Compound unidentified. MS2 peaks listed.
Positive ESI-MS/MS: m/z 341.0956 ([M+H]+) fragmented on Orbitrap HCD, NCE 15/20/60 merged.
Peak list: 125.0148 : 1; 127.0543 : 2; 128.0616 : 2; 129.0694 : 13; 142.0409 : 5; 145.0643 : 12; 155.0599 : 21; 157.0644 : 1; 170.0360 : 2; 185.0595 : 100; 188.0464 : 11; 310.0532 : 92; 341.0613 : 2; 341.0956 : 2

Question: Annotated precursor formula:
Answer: C18H17N2O3S+
Question: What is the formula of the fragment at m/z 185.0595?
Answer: C12H9O2+
Question: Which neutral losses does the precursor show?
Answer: CH5N (methylamine) to 310.0532
Question: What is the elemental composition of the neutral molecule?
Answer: C18H16N2O3S
Question: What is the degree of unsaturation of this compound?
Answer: 12
Question: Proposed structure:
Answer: CNC(=O)c1ccsc1NC(=O)c1cc2ccccc2cc1OC
